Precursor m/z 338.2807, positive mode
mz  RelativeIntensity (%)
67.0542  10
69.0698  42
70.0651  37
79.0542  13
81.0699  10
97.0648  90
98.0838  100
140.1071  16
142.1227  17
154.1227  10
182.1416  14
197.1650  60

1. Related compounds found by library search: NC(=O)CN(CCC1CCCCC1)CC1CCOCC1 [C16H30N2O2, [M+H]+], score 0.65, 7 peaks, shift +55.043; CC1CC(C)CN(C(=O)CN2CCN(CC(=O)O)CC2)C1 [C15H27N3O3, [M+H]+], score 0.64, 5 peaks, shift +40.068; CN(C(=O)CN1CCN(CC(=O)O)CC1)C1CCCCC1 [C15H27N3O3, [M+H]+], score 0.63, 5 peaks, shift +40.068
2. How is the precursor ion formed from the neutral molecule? [M+H]+
3. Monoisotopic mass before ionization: 337.2729
4. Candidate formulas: C12H35N9S (-0.6 ppm), C19H35N3O2 (+1.5 ppm), C14H36ClN7 (+4.0 ppm); 4 CHNOPSFCl formulas within 5 ppm
5. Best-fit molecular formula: C19H35N3O2
6. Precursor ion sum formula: C19H36N3O2+
7. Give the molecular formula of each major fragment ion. 197.1650 C11H21N2O+; 98.0838 C5H10N2+; 97.0648 C6H9O+; 70.0651 C4H8N+; 69.0698 C5H9+
8. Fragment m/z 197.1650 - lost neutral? C8H15NO
9. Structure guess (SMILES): CC1CCCC(NC(=O)CN2CCN(CCC3CCOC3)CC2)C1
10. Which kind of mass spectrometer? Orbitrap ID-X
11. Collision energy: NCE 60
